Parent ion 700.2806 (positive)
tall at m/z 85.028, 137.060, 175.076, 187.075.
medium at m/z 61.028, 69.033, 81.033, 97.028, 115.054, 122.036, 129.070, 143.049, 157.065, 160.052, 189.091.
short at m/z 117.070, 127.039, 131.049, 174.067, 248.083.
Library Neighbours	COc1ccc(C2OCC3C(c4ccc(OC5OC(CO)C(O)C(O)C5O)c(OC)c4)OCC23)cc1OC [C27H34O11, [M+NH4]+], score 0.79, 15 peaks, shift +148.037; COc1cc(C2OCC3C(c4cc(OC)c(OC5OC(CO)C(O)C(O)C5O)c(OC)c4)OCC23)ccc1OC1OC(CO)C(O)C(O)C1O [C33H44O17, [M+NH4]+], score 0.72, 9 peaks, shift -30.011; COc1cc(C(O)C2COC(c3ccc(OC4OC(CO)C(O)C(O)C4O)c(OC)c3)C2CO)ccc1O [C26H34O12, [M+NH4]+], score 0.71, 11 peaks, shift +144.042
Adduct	[M+NH4]+
Formula	C32H42O16
Rdbe	12
Np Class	Shikimates and Phenylpropanoids / Lignans
Name	Pinoresinol diglucoside
Smiles	COc1cc(C2OCC3C(c4ccc(OC5OC(CO)C(O)C(O)C5O)c(OC)c4)OCC23)ccc1OC1OC(CO)C(O)C(O)C1O
Reported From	Eucommia ulmoides, Sedum sarmentosum, Eleutherococcus senticosus
Instrument	Orbitrap ID-X
Collision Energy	NCE 60%
